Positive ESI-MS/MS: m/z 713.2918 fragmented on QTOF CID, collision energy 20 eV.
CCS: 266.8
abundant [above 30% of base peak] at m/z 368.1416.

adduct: [2M+Na]+
formula: C18H23N3O2S
